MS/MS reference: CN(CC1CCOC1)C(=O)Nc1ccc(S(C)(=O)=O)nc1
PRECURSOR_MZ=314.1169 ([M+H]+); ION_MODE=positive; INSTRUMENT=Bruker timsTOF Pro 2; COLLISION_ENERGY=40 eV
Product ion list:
#MZ	Intensity	label
83.050	0.04	C5H7O+
108.032	0.11	C5H4N2O+
116.107	0.03	C6H14NO+
119.024	0.15	C6H3N2O+
136.027	0.38
199.017	1.00	C7H7N2O3S+
Ion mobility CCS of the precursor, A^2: 173.6
